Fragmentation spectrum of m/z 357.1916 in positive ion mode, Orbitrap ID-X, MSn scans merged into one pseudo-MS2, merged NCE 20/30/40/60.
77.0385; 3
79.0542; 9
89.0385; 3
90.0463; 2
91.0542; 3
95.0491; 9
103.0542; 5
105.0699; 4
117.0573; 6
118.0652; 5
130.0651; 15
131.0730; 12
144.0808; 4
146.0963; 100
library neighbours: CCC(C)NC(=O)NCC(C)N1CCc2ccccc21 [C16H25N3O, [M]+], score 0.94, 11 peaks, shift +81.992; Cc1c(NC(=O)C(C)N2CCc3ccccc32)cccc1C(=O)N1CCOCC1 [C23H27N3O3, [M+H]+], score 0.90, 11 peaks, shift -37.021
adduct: [M+H]+
neutral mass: 356.1848
formula: C19H24N4O3
diagnostic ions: 91.0542 = benzyl/tropylium, 77.0385 = phenyl
groups: amide, alcohol, aniline nitrogen, benzene ring, pyrrolidine
smiles: C1CN(C(C)C(=O)N2CC(O)CC2c2nnc(CC)o2)c2ccccc21
